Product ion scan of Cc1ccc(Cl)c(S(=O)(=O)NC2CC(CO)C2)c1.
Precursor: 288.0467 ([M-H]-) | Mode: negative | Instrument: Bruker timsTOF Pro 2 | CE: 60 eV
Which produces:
over 30%: 77.9663 [NO2S-]
5 to 30%: 104.0510, 130.0659, 63.9620 [O2S-], 104.0530 [C4H10NS-], 102.0330, 98.0613 [C5H8NO-]
CCS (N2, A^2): 162.8
